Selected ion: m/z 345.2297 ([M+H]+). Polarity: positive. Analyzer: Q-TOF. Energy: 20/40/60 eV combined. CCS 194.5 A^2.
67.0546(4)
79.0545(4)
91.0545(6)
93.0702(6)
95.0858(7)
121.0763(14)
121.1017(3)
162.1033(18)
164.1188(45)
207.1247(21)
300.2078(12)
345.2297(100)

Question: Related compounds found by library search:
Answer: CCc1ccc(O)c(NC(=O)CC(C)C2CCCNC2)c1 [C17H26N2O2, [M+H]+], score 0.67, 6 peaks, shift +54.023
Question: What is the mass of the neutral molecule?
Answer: 344.2212
Question: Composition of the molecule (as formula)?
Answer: C19H28N4O2
Question: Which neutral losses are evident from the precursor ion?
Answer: CH3NO (formamide (or NH3 + CO)) to 300.2078
Question: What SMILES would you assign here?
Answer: NC(=O)c1cc(N2CCN(C(=O)CCC3CCCCC3)CC2)ccn1
